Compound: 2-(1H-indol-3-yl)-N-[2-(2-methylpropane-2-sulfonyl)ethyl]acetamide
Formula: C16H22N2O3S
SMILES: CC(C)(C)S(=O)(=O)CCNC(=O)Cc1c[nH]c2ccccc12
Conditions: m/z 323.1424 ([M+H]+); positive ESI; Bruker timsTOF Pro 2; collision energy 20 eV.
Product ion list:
strong (>30%): 267.0804 [C12H15N2O3S+] 130.0657 [C9H8N+] 249.0698 [C12H13N2O2S+] 166.0903 [C6H16NO2S+]
medium (5-30%): 110.0273 [C2H8NO2S+] 323.1426 [C16H23N2O3S+] 176.0714 269.0784 175.0634
